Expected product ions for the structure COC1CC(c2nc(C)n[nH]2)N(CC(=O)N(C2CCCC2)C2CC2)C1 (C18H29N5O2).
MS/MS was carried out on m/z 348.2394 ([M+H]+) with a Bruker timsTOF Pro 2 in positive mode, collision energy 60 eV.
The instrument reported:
78.034 9 C5H4N+
80.050 16 C5H6N+
84.056 9 C3H6N3+
86.060 41 C4H8NO+
93.045 4 C5H5N2+
95.061 6 C5H7N2+
96.056 7 C4H6N3+
97.052 2
110.072 49 C5H8N3+
112.076 8 C6H10NO+
122.072 8 C6H8N3+
134.072 100 C7H8N3+
136.087 24 C7H10N3+
146.072 5 C8H8N3+
163.099 20 C8H11N4+
195.124 18 C9H15N4O+
CCS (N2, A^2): 188.0
